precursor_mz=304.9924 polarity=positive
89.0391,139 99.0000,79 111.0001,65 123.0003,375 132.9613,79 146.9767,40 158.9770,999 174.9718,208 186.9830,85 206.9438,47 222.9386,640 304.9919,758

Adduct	[M+H]+
Formula	C11H10Cl2N2O2S
Precursor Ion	C11H11Cl2N2O2S+
Smiles	Cc1c(Cl)ccc(S(=O)(=O)n2ccnc2C)c1Cl
Instrument	Bruker timsTOF Pro 2
Collision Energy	stepped 20/40/60 eV
